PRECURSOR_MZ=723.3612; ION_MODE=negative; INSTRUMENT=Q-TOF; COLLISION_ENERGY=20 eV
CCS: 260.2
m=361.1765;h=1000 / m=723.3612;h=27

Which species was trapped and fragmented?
[2M-H]-
MolecularFormula:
C19H26N2O5
State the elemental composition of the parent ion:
C38H51N4O10-
Fragment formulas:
361.1765 C19H25N2O5-
